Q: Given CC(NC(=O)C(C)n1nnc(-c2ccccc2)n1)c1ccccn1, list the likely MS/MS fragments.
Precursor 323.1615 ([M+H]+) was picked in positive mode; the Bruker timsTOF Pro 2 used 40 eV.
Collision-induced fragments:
78.0340 8
104.0499 11
106.0655 100
145.0762 4
162.1025 3
CCS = 180.2
